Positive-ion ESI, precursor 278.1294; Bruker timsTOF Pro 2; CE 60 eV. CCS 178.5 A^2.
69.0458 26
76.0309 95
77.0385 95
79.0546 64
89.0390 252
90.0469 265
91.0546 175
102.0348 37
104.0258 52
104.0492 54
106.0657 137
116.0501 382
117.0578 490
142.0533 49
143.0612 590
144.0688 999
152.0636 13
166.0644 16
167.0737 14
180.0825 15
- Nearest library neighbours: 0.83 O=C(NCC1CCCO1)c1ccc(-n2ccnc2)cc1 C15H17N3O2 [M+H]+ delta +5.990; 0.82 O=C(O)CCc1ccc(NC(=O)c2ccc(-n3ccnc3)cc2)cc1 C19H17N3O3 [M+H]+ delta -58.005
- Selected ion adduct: [M+H]+
- Assigned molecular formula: C17H15N3O
- Characteristic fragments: 77.0385 = phenyl
- Assigned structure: c1cncn1-c1ccc(C(=O)Nc2ccc(C)cc2)cc1
